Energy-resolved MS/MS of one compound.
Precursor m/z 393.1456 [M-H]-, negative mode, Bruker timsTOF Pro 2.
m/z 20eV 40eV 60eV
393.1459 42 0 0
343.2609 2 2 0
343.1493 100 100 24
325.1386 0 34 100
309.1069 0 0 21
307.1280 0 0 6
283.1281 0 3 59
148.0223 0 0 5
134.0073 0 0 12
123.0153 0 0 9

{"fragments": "343.1493 C19H23N2O2S-, 309.1069 C18H17N2OS-, 134.0073 C7H4NS-", "formula": "C20H24F2N2O2S", "name": "N-{2-[(difluoromethyl)sulfanyl]phenyl}-3-acetamidoadamantane-1-carboxamide", "smiles": "CC(=O)NC12CC3CC(C1)CC(C(=O)Nc1ccccc1SC(F)F)(C3)C2"}
